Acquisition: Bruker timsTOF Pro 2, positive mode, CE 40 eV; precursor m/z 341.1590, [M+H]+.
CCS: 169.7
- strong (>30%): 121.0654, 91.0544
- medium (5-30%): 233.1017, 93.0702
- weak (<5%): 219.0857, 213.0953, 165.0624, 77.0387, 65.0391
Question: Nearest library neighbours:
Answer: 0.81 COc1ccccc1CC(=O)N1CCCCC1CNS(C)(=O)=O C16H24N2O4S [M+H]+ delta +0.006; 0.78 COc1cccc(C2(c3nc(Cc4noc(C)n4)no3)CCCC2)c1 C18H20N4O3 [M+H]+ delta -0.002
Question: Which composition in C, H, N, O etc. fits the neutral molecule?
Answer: C16H19F3N4O
Question: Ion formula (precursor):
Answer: C16H20F3N4O+
Question: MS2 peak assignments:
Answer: 233.1017 C9H12F3N4+; 121.0654 C8H9O+; 93.0702 C7H9+; 91.0544 C7H7+
Question: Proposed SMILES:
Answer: c1c(N(C)C)nc(N(C)Cc2ccccc2OC)nc1C(F)(F)F
